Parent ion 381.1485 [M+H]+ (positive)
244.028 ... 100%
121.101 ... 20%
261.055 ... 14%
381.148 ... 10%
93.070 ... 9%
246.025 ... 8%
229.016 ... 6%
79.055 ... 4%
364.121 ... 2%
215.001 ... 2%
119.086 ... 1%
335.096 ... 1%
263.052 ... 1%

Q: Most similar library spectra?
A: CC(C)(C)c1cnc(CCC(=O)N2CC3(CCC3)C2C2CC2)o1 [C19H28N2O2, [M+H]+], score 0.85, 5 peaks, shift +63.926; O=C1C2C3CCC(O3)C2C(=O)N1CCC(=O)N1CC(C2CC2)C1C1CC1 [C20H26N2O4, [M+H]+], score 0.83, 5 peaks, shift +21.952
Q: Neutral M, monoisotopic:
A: 380.1406
Q: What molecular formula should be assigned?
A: C18H24N2O5S
Q: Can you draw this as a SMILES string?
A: COc1ccc(S(N)(=O)=O)c(OC)c1C(=O)N1CC2(CCC2)C1C1CC1
Q: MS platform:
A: Bruker timsTOF Pro 2
Q: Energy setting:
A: 20 eV
Q: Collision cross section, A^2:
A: 186.8
